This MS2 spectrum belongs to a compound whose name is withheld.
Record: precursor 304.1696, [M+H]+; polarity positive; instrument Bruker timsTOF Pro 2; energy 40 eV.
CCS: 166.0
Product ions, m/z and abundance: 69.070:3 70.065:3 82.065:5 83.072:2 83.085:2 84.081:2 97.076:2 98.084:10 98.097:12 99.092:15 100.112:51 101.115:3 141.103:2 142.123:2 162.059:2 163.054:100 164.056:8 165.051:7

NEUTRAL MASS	303.1617
FRAGMENTS	100.112 C6H14N+, 99.092 C5H11N2+, 98.097 C6H12N+
FORMULA	C13H25N3O3S
GROUPS	amide, sulfonamide, piperidine
SMILES	CC(=O)N1CCCN(S(=O)(=O)N2CCCC(C)C2)CC1
